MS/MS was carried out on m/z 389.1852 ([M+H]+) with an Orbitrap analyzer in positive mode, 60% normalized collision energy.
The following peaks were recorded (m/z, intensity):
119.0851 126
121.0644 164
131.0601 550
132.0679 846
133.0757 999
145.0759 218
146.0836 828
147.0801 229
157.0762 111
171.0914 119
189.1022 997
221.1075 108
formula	C24H24N2O3
smiles	Cc1ccc(OCC(O)Cn2c(COc3ccccc3)nc3ccccc32)cc1
